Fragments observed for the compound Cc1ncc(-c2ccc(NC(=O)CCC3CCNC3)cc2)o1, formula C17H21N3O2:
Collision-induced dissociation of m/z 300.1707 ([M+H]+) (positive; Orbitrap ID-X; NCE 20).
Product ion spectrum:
82.0651 18 C5H8N+
126.0912 100 C7H12NO+
175.0866 50 C10H11N2O+
201.1021 2 C12H13N2O+
300.1705 66 C17H22N3O2+
